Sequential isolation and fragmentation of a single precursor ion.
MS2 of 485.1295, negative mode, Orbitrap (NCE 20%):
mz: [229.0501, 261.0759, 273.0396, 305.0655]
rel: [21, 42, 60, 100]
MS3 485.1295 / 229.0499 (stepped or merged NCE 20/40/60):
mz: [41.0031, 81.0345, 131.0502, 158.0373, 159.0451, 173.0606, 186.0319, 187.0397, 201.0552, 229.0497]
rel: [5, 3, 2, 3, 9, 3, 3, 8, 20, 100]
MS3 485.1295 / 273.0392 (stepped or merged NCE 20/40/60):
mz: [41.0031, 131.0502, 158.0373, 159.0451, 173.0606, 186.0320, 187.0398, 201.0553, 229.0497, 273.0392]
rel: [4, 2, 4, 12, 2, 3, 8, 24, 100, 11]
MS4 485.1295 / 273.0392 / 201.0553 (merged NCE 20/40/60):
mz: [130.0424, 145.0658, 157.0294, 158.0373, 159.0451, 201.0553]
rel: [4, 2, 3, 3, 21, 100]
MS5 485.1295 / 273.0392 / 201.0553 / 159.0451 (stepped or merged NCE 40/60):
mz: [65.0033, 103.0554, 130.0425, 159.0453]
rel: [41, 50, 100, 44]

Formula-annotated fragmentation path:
C21H25O13-, minus C8H16O9 gives C13H9O4-
C21H25O13-, minus C7H16O7 gives C14H9O6-, minus C2O3 gives C12H9O3-, minus C2H2O gives C10H7O2-
ADDUCT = [M-H]-
FORMULA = C21H26O13
SMILES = COC1CC(OC(O)C(O)C(O)C(O)C(O)CO)c2c(cc3cc(C)oc(=O)c3c2O)OC1=O
